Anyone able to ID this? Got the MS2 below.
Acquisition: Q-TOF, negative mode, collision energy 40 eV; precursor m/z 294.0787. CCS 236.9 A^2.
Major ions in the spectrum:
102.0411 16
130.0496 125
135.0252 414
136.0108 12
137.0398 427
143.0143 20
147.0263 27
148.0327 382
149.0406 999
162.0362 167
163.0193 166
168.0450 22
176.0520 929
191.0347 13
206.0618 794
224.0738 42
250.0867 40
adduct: [M-H]-
formula: C14H14FNO5
smiles: O=C(O)C1CN(C(=O)C2Cc3cc(F)ccc3O2)CCO1
